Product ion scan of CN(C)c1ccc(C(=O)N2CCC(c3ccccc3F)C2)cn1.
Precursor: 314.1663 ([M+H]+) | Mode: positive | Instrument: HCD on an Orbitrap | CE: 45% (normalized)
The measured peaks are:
314.1662 186
151.0864 999
149.0714 59
135.0551 147
124.0755 33
123.0915 29
121.0759 22
108.0442 59
106.0286 36
80.0494 20
78.0336 20
